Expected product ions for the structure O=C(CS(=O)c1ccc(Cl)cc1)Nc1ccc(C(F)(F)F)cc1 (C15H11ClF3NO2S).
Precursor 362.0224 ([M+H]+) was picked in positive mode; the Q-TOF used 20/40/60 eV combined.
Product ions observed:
(91.055;14.2)
(108.003;7.0)
(111.000;6.4) C6H4Cl+
(130.972;21.2) C5H4ClS+
(140.044;8.5)
(142.972;21.6) C6H4ClS+
(158.967;100.0)
(160.050;12.9)
(161.046;5.0)
(182.042;2.8)
(192.009;7.2)
(200.978;7.5) C8H6ClO2S+
(202.048;25.6) C9H7F3NO+
(203.055;19.4)
(304.018;3.8)
(362.023;8.4) C15H12ClF3NO2S+
CCS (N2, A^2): 175.3
